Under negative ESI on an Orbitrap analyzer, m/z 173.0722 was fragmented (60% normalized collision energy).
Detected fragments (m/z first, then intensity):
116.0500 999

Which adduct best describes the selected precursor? [M-H]-. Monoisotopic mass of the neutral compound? 174.0793. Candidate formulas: C10H10N2O (+0.9 ppm). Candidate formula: C10H10N2O. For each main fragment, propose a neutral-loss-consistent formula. 116.0500 C8H6N-. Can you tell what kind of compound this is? Organoheterocyclic compounds / Indoles and derivatives. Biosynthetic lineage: Alkaloids; Tryptophan alkaloids; Simple indole alkaloids. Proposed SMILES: CNC(=O)c1cc2ccccc2[nH]1. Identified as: N-methyl-1H-indole-2-carboxamide. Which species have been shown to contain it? Neosartorya pseudofischeri, Aspergillus fischeri.
